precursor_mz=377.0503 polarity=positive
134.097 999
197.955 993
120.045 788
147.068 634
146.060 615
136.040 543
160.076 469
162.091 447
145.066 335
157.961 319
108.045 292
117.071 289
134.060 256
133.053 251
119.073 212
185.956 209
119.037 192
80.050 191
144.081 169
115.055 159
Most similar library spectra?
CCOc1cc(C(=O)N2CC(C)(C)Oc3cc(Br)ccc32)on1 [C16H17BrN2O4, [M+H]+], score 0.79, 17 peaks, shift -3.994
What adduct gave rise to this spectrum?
[M+H]+
Based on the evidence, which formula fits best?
C17H17BrN2O3
Identify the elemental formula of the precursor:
C17H18BrN2O3+
Give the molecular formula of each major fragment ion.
197.955 C7H5BrNO+; 134.097 C9H12N+; 120.045 C7H6NO+
Neutral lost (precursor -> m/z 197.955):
C10H13NO2
Which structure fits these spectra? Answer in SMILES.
CC1(C)CN(C(=O)c2cc(C3CC3)no2)c2ccc(Br)cc2O1
Record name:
7-bromo-4-(3-cyclopropyl-1,2-oxazole-5-carbonyl)-2,2-dimethyl-3,4-dihydro-2H-1,4-benzoxazine
Instrument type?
Bruker timsTOF Pro 2
CE:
60 eV
Collision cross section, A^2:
180.6
